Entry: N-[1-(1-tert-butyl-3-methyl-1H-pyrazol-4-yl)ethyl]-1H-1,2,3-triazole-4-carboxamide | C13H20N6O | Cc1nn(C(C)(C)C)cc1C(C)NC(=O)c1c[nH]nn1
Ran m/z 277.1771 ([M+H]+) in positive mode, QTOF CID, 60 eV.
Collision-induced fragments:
68.0502 (24)
80.0501 (37)
82.0658 (100)
83.0625 (188)
93.0452 (26)
96.0198 (89) [C3H2N3O+]
109.0768 (999) [C6H9N2+]
152.0834 (25) [C7H10N3O+]
